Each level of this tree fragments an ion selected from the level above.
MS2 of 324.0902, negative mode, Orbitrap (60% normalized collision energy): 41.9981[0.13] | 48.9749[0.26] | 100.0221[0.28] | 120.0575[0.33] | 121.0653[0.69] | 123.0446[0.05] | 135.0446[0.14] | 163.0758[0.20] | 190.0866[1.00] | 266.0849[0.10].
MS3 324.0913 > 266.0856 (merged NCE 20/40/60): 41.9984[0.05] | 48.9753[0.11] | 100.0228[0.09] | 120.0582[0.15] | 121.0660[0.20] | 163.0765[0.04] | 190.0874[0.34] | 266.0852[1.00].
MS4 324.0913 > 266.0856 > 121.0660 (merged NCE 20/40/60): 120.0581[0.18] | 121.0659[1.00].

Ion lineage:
C15H18NO5S- -(C2H2O2)-> C13H16NO3S- -(C5H7NO2S)-> C8H9O-
{"adduct": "[M-H]-", "formula": "C15H19NO5S", "smiles": "C1CN(C(=O)c2cc(C)c(OCC(=O)O)c(C)c2)CC[S+]1[O-]"}
